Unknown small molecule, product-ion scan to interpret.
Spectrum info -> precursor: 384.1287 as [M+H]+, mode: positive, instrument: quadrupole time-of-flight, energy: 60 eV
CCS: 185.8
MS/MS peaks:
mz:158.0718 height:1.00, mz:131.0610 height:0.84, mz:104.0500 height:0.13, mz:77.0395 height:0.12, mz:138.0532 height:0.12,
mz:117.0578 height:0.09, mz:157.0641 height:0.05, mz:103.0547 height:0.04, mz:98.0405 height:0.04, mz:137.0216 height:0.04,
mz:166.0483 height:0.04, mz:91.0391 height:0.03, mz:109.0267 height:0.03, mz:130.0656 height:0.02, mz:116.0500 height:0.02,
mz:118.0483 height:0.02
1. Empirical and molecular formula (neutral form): C16H16F3N5O3
2. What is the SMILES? O=C(O)C1CN(C(=O)NCc2ncnn2-c2ccccc2)CC1C(F)(F)F
